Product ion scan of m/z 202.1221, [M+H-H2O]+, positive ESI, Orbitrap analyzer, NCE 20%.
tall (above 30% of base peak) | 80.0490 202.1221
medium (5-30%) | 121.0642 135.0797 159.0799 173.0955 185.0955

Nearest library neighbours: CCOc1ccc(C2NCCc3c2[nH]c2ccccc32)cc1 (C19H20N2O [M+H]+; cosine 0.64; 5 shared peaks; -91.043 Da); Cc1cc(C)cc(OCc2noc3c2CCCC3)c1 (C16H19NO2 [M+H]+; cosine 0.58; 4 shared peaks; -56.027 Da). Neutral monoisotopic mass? 219.1259. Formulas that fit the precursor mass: C8H18ClN5 (+1.4 ppm), C13H17NO2 (-2.5 ppm), C6H14FN7O (+4.6 ppm). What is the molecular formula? C13H17NO2. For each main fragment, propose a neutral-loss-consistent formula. 185.0955 C13H13O+; 173.0955 C12H13O+; 159.0799 C11H11O+; 135.0797 C9H11O+; 121.0642 C8H9O+; 80.0490 C5H6N+. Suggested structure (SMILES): C1CC(C(=O)c2ccc(OC)cc2)CCN1.
